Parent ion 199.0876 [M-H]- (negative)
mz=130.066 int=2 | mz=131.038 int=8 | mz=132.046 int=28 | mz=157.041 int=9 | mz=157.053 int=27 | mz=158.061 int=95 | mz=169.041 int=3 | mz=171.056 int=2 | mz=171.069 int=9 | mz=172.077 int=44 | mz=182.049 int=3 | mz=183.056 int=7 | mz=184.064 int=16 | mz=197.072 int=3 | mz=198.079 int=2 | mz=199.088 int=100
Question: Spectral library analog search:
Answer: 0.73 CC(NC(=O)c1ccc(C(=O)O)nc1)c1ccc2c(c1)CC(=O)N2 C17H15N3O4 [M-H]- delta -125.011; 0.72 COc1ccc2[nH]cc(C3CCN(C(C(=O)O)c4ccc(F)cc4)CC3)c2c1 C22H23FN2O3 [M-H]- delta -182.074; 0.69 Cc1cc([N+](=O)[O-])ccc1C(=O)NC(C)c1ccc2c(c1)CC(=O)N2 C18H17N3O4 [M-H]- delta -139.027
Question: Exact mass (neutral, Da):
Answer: 200.0950
Question: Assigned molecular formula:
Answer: C12H12N2O
Question: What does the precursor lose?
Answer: CH3 (a methyl radical) to 184.064, CHN (hydrogen cyanide) to 172.077, C2H3N (acetonitrile) to 158.061
Question: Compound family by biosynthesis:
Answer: Alkaloids > Tryptophan alkaloids > Carboline alkaloids
Question: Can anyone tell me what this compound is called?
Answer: harmalol
Question: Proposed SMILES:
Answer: CC1=NCCc2c1[nH]c1cc(O)ccc21
Question: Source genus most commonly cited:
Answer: Peganum
Question: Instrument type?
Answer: Orbitrap ID-X, MSn scans merged into one pseudo-MS2
Question: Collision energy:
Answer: merged NCE 20/40/45/60
